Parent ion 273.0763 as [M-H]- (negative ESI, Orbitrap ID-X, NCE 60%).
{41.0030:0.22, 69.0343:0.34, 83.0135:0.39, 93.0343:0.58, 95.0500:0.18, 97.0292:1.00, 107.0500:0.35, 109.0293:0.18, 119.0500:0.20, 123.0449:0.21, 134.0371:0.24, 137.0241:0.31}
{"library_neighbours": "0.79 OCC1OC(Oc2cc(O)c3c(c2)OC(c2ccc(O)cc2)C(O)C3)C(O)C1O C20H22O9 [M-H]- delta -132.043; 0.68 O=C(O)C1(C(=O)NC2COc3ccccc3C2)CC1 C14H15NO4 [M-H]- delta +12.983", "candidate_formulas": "C10H15ClN4O3 (+1.1 ppm), C9H7FN10 (-1.2 ppm), C15H14O5 (-2.0 ppm), C6H16F2N6S2 (-3.7 ppm), C8H14N6O3S (-4.5 ppm); 16 CHNOPSFCl formulas within 5 ppm", "formula": "C15H14O5", "class": "Flavonoids / Flavans", "np_class": "Shikimates and Phenylpropanoids / Flavonoids / Flavan-3-ols", "smiles": "Oc1ccc(C2Oc3cc(O)cc(O)c3CC2O)cc1", "name": "(+)-Afzelechin", "reported_from": "Prunus persica, Cassia fistula, among others"}
